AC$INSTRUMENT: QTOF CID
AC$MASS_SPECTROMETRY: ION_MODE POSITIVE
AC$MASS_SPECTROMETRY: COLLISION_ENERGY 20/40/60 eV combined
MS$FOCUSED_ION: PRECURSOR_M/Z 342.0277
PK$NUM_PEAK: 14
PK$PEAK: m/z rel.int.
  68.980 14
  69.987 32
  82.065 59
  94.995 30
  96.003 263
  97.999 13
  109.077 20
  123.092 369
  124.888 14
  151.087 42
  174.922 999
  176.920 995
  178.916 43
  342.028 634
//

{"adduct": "[M+H]+", "formula": "C13H16BrN3OS", "smiles": "Cc1nn(C)c(C)c1CC(=O)NCc1cc(Br)cs1"}
